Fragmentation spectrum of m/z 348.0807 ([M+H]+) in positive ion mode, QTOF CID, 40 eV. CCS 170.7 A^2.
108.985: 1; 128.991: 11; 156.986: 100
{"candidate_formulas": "C12H23Cl2NO4S (+2.7 ppm), C18H15ClFNO3 (+2.8 ppm), C24H10FNO (-3.5 ppm), C16H12ClF2N5 (-4.3 ppm), C20H14NO3P (+6.6 ppm); 103 CHNOPSFCl formulas within 10 ppm", "formula": "C18H15ClFNO3", "fragments": "156.986 C7H3ClFO+, 128.991 C6H3ClF+", "smiles": "COC(=O)C1CCN(C(=O)c2ccc(F)cc2Cl)c2ccccc21"}
